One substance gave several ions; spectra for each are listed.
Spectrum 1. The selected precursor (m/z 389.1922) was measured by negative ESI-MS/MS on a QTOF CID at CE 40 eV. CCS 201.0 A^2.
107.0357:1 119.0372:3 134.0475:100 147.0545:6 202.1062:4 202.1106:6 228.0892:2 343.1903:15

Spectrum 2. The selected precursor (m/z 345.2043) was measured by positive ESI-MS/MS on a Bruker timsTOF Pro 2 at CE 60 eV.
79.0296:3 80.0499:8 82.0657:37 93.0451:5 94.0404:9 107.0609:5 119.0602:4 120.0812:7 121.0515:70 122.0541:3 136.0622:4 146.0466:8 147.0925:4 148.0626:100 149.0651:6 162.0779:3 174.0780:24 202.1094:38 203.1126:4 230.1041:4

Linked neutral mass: 344.1940 from 389.1922 as [M+HCOO]-, 344.1970 from 345.2043 as [M+H]+
Composition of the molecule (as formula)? C17H24N6O2
Which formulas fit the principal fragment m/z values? from the [M+HCOO]- precursor, 343.1903 C17H23N6O2-, 202.1106 C10H12N5-, 134.0475 C5H4N5-
Compound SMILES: CC(NC(=O)C1CCN(c2ccc3nncn3n2)CC1)C1CCCO1
Structure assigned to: N-[1-(oxolan-2-yl)ethyl]-1-{[1,2,4]triazolo[4,3-b]pyridazin-6-yl}piperidine-4-carboxamide
